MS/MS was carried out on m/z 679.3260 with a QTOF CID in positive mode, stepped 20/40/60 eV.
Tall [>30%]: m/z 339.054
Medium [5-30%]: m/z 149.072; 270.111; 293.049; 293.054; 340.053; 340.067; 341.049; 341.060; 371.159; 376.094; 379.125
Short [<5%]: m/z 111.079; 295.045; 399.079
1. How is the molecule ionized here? [2M+H]+
2. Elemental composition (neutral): C19H21N3O3
3. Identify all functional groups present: ester; amide; methoxy; benzene ring; pyrazole
4. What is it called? methyl 2-{4H,5H,6H,7H-pyrazolo[1,5-a]pyridine-3-carbonyl}-1,2,3,4-tetrahydroisoquinoline-3-carboxylate
5. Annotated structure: c12c(C(=O)N3Cc4ccccc4CC3C(=O)OC)cnn1CCCC2
